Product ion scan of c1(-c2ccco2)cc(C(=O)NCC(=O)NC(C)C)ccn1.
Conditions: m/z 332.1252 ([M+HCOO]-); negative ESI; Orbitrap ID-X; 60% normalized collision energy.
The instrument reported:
144.0449(1000) <C9H6NO->
41.9981(633) <CNO->
44.9977(431)
141.0665(248) <C6H9N2O2->
113.0716(137) <C5H9N2O->
183.0558(104) <C11H7N2O->
188.0347(57)
99.0195(42) <C3H3N2O2->
201.0664(34) <C11H9N2O2->
154.0530(23) <C10H6N2->
227.0457(23) <C12H7N2O3->
